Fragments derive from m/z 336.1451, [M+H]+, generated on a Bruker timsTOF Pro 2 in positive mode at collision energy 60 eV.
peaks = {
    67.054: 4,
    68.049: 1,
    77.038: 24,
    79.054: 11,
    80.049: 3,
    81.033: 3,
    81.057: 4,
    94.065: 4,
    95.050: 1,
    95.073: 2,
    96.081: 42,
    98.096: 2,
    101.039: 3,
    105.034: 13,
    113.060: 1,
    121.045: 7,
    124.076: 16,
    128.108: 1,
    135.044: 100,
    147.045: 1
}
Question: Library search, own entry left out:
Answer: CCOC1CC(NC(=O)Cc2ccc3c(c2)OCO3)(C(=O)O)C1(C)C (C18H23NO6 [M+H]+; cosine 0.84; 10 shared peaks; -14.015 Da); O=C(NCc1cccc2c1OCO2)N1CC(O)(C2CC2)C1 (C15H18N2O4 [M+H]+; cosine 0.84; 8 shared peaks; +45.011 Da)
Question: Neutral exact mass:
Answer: 335.1369
Question: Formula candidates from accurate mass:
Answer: C8H23F2N7OS2 (+1.4 ppm), C17H21NO6 (+2.8 ppm), C10H24ClF2N5OS (+6.0 ppm), C16H16F3N5 (+6.1 ppm), C8H24ClFN7O2P (-7.0 ppm); 45 CHNOPSFCl formulas within 10 ppm
Question: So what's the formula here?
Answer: C17H21NO6
Question: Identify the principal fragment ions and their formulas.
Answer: 135.044 C8H7O2+, 124.076 C7H10NO+, 105.034 C7H5O+, 96.081 C6H10N+, 94.065 C6H8N+, 81.057 C5H7N+, 79.054 C6H7+, 77.038 C6H5+
Question: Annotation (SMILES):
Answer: COCC1(C(=O)O)CCCN(C(=O)Cc2ccc3c(c2)OCO3)C1
